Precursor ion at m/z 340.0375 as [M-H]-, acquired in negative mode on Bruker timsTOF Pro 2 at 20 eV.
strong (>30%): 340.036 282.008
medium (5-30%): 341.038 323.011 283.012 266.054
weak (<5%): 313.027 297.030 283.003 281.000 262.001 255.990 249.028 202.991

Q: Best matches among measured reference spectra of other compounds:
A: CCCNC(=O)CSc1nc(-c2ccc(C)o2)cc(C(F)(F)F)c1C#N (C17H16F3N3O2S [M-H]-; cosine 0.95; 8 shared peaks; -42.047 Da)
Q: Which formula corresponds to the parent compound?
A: C14H10F3N3O2S
Q: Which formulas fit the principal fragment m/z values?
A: 323.011 C14H6F3N2O2S-, 313.027 C13H8F3N2O2S-, 297.030 C13H8F3N2OS-, 282.008 C12H5F3N2OS-, 262.001 C12H4F2N2OS-
Q: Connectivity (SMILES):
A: Cc1ccc(-c2cc(C(F)(F)F)c(C#N)c(SCC(N)=O)n2)o1
